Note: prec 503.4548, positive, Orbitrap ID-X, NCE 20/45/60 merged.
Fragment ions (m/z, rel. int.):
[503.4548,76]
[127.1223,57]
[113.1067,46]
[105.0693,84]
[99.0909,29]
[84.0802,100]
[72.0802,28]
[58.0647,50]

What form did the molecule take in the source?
[M+H]+
How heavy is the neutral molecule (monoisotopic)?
502.4471
What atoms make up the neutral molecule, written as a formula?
C28H54N8
MS2 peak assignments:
105.0693 C8H9+
Annotation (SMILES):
c1cc(CN2CCCNCCNCCCNCC2)ccc1CN1CCCNCCNCCCNCC1
What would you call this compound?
Plerixafor
